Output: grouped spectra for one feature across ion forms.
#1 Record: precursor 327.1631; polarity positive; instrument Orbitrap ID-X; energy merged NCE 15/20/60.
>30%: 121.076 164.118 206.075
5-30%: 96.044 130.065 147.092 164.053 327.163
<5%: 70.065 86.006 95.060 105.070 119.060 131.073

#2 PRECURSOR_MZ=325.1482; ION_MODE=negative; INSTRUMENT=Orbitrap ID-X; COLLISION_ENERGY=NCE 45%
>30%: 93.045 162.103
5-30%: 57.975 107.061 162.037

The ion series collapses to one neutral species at 326.1558 from 327.1631 as [M+H]+, 326.1555 from 325.1482 as [M-H]-.
FORMULA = C18H22N4S
FRAGMENTS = from the [M-H]- precursor, 162.103 C9H12N3-; 162.037 C9H8NS-; 107.061 C6H7N2-; 93.045 C5H5N2-; 57.975 CNS-
SMILES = Cc1ccc(NC(=S)N2CCN(c3ccccn3)CC2)c(C)c1
